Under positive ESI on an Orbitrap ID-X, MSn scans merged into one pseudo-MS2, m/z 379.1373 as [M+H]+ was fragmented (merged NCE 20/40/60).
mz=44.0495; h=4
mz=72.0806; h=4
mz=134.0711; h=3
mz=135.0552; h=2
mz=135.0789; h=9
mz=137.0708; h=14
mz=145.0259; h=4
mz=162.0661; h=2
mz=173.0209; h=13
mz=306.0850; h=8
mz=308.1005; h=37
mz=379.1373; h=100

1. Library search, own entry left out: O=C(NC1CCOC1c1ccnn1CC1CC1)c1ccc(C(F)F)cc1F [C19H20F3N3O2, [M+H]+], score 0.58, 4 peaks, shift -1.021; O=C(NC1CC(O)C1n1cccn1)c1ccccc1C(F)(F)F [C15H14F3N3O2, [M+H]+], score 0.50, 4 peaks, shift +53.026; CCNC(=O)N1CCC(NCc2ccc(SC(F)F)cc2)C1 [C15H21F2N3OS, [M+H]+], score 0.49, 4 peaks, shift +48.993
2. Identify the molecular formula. C18H17F3N4O2
3. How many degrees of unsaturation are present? 11
4. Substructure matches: amide, urea, benzene ring, pyridine, trifluoromethyl
5. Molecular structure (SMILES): c1cc(C(F)(F)F)ccc1C(=O)Nc1ccc(N2CCN(CC)C2=O)nc1
